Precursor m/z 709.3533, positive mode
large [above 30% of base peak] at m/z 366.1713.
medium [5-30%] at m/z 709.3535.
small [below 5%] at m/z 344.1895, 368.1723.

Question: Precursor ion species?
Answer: [2M+Na]+
Question: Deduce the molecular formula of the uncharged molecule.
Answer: C17H29NO4S
Question: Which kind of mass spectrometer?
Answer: Bruker timsTOF Pro 2
Question: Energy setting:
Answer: 20 eV
Question: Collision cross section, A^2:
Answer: 267.8
